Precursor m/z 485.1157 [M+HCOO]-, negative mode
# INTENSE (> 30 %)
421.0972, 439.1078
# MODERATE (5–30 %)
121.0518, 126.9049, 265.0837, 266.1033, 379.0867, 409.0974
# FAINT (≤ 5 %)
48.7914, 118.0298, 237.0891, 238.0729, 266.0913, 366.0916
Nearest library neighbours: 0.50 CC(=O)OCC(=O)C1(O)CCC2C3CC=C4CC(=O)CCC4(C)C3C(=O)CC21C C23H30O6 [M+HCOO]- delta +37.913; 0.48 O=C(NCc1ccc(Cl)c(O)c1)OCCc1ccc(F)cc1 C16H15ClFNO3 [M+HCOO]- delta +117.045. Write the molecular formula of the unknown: C21H18ClFN6O2. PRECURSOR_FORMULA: C22H19ClFN6O4-. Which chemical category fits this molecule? Organoheterocyclic compounds > Diazines > Pyrimidines and pyrimidine derivatives. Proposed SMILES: Cn1nccc1Nc1nccc(-c2ccn(C(CO)c3ccc(Cl)c(F)c3)c(=O)c2)n1. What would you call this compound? Ravoxertinib. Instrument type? Orbitrap ID-X, MSn scans merged into one pseudo-MS2. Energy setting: stepped or merged NCE 20/30/40/60.
